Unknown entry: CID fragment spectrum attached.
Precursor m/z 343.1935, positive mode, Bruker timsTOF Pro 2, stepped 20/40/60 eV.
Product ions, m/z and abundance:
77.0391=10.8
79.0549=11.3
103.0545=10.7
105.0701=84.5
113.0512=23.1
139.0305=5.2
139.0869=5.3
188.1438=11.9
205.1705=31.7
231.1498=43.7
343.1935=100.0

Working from [M+H]+: M = 343.1935 - 1.0073 = 342.1862 Da.
42 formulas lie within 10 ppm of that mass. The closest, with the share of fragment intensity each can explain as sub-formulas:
C16H24F2N4O2 -1.5 ppm, 100%
C19H23FN4O +1.9 ppm, 100%
C17H28FN2O2P -3.0 ppm, 100%
While C19H23FN4O and C16H24F2N4O2 explain an equal share of the peaks, the assignment goes to C19H23FN4O (+1.9 ppm, RDBE 10).
Reading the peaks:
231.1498 C14H19N2O+, loss of C5H5FN2
188.1438 C13H18N+, loss of C6H6FN3O
113.0512 C5H6FN2+, loss of C14H18N2O
105.0701 C8H9+, loss of C11H15FN4O
77.0391 C6H5+, loss of C13H19FN4O; phenyl
Fragment-to-structure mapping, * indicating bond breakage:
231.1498 *C(=O)NCC1CCN(CCc2ccccc2)C1
188.1438 *CC1CCN(CCc2ccccc2)C1
113.0512 *Nc1ccncc1F
105.0701 *CCc1ccccc1
Candidate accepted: O=C(NCC1CCN(CCc2ccccc2)C1)Nc1ccncc1F, C19H23FN4O.
